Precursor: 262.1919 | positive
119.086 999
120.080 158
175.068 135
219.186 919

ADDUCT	[M+H]+
NEUTRAL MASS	261.1841
FORMULA	C15H23N3O
FRAGMENTS	219.186 C14H23N2+; 120.080 C8H10N+; 119.086 C9H11+
SMILES	Cc1ccc(CN2CCCN(C(N)=O)CC2)c(C)c1
NAME	4-[(2,4-dimethylphenyl)methyl]-1,4-diazepane-1-carboxamide
INSTRUMENT	Bruker timsTOF Pro 2
COLLISION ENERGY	20 eV
CCS	160.2
